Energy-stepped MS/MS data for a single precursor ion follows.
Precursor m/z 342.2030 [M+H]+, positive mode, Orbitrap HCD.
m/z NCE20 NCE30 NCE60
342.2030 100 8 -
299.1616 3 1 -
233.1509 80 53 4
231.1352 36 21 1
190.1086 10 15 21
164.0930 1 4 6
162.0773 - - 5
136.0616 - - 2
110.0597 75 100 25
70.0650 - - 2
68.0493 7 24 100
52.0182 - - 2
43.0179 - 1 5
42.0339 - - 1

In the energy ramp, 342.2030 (C17H24N7O+) starts as the base peak and 68.0493 (C4H6N+) ends as it.
FRAGMENTS	233.1509 C11H17N6+, 231.1352 C11H15N6+, 190.1086 C9H12N5+, 110.0597 C6H8NO+, 68.0493 C4H6N+
FORMULA	C17H23N7O
SMILES	CCn1cnc2c(N3CCN(Cc4c(C)noc4C)CC3)ncnc21
